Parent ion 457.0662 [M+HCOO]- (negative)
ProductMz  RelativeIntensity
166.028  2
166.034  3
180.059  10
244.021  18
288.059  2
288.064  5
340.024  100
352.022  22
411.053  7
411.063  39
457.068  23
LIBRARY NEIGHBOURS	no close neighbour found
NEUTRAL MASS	412.0682
CANDIDATE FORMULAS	C18H21ClN2O3S2 (-0.5 ppm), C17H18F5O2PS (-1.3 ppm), C12H23ClFO10P (-5.2 ppm), C18H21ClF4S2 (-7.1 ppm); 279 CHNOPSFCl formulas within 10 ppm
FORMULA	C18H21ClN2O3S2
FRAGMENTS	411.063 C18H20ClN2O3S2-, 352.022 C16H15ClNO2S2-, 340.024 C15H15ClNO2S2-, 244.021 C10H11ClNO2S-, 180.059 C10H11ClN-
SMILES	CC(=O)NCCc1ccc(S(=O)(=O)N2CC(C)(C)c3c(Cl)cccc32)s1
NAME	N-(2-{5-[(4-chloro-3,3-dimethyl-2,3-dihydro-1H-indol-1-yl)sulfonyl]thiophen-2-yl}ethyl)acetamide
INSTRUMENT	Bruker timsTOF Pro 2
COLLISION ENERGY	20 eV
CCS	196.0
